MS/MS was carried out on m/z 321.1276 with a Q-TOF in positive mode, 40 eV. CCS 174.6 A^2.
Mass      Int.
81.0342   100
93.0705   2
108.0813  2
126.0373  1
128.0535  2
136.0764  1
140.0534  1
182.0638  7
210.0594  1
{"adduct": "[M+H]+", "candidate_formulas": "C14H14F2N6O (+1.9 ppm), C16H20N2O3S (+2.7 ppm), C14H22FO5P (+4.5 ppm), C19H16F4 (+4.7 ppm), C11H24ClF2N2O2P (-9.0 ppm); 56 CHNOPSFCl formulas within 10 ppm", "formula": "C16H20N2O3S", "groups": "amide; thioether; furan", "smiles": "CN(Cc1ccco1)C(=O)CSCc1noc2c1CCCC2"}
